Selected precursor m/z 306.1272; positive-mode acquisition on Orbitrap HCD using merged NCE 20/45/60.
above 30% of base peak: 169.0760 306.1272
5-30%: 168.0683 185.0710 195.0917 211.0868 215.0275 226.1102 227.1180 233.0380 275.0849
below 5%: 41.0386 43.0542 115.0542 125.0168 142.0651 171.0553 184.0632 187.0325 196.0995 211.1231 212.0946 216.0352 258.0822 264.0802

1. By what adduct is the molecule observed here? [M+H]+
2. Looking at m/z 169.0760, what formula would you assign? C11H9N2+
3. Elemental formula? C15H19N3O2S
4. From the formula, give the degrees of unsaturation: 8
5. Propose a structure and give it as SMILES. CNS(=O)(=O)c1cccnc1Nc1cccc(C(C)C)c1
